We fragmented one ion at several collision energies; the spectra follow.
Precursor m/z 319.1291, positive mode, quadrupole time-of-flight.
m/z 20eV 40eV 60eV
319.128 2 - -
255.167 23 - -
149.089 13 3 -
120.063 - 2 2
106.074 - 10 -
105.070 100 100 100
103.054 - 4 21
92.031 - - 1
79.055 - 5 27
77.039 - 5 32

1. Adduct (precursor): [M+H]+
2. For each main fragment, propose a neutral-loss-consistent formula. 149.089 C6H11F2N2+; 103.054 C8H7+; 79.055 C6H7+; 77.039 C6H5+
3. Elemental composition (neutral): C14H20F2N2O2S
4. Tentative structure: Cc1ccccc1CS(=O)(=O)N1CCN(CC(F)F)CC1
